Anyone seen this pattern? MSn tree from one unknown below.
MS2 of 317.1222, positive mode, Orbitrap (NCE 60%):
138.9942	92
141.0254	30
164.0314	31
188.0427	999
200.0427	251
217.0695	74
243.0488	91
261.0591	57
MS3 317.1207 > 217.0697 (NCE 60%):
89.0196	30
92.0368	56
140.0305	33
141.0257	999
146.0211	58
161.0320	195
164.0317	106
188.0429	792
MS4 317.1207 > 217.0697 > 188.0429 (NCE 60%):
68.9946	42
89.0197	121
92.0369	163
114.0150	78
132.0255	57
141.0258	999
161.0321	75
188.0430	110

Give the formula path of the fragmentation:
C13H16F3N4O2+ -(C5H8O2)-> C8H8F3N4+ -(CH3N)-> C7H5F3N3+
{"adduct": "[M+H]+", "formula": "C13H15F3N4O2", "smiles": "n1nc(CNC(=O)OC(C)(C)C)n2ccc(C(F)(F)F)cc12"}
